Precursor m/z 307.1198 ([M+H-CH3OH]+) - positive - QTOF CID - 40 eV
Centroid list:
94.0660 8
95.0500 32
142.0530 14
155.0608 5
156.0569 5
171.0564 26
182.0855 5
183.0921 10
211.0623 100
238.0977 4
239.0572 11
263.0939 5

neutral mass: 338.1379
precursor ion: C17H15N4O2+
fragments: 239.0572 C12H7N4O2+; 211.0623 C11H7N4O+; 183.0921 C12H11N2+; 182.0855 C12H10N2+; 171.0564 C10H7N2O+; 155.0608 C10H7N2+; 142.0530 C9H6N2+; 95.0500 C6H7O+
formula: C18H18N4O3
rdbe: 12
groups: methoxy; benzene ring; pyrimidine
smiles: COC(C)(c1nc(-c2ccc(Oc3ncccn3)cc2)no1)C1CC1
